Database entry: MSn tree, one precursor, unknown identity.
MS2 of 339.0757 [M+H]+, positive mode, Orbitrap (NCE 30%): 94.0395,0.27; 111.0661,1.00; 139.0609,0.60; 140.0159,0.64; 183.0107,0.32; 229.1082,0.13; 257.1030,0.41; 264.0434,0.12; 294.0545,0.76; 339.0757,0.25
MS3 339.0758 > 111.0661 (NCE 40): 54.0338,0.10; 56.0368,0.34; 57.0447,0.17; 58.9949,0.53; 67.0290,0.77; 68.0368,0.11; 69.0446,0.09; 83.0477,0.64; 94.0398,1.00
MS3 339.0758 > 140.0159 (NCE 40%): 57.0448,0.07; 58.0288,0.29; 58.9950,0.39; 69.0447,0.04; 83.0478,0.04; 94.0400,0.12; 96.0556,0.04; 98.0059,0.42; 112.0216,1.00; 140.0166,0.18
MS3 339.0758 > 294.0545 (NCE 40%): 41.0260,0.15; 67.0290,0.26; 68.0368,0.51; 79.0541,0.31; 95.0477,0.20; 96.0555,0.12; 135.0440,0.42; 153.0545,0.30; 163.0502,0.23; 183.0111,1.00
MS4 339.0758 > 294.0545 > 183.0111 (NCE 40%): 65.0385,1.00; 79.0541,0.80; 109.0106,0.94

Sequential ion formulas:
C13H15N4O5S+ -(C9H8O5S)-> C4H7N4+
C13H15N4O5S+ -(C7H9N3O4)-> C6H6NOS+
C13H15N4O5S+ -(CH3NO)-> C12H12N3O4S+ -(C4H5N3O)-> C8H7O3S+
Neutral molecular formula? C13H14N4O5S. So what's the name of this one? 4-{[1-(carbamoylmethyl)-1H-pyrazol-4-yl]sulfamoyl}-2-methylbenzoic acid. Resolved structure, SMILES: Cc1cc(S(=O)(=O)Nc2cnn(CC(N)=O)c2)ccc1C(=O)O.
